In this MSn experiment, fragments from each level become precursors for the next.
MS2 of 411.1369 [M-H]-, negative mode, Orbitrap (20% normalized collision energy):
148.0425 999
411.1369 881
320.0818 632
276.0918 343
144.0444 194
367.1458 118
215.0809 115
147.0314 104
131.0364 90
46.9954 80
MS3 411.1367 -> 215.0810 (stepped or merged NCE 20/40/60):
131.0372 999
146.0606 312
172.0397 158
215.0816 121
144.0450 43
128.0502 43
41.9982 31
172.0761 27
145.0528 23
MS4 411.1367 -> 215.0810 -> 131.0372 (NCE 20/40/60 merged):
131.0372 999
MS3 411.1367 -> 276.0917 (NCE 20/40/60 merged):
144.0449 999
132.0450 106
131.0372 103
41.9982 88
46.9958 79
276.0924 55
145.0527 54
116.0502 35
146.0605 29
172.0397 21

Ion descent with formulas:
C22H23N2O4S- -(C10H12O2S)-> C12H11N2O2- -(C4H6NO)-> C8H5NO-
Candidate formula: C22H24N2O4S
SMILES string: CSCCC(NC(=O)Cn1ccc2cc(OCc3ccccc3)ccc21)C(=O)O
